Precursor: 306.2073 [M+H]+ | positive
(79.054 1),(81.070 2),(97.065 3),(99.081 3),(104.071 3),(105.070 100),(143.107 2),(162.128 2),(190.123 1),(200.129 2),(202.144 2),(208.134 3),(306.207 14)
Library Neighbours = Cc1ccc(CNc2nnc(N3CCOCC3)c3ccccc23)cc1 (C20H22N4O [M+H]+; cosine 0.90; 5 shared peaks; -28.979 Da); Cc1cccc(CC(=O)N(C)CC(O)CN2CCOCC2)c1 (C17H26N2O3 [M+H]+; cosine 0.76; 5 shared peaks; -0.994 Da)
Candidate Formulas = C11H27N7OS (+0.8 ppm), C18H27NO3 (+3.0 ppm), C13H25F2N5O (-8.8 ppm); 10 CHNOPSFCl formulas within 10 ppm
Formula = C18H27NO3
Fragments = 105.070 C8H9+; 99.081 C6H11O+; 97.065 C6H9O+
Groups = amide; benzene ring
Smiles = Cc1ccccc1CN(C)C(=O)C(C)OCC1CCCCO1
Instrument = Bruker timsTOF Pro 2
Collision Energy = 20 eV
Ccs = 174.9
